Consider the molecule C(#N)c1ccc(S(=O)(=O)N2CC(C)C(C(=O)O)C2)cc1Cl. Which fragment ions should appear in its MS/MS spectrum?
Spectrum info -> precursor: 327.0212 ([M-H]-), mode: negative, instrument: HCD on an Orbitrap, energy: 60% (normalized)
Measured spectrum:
<peaks>
63.9623 (4)
64.9701 (9)
115.0304 (5)
135.9962 (100)
151.0072 (12)
151.9912 (69)
179.9865 (2)
199.9584 (27)
</peaks>
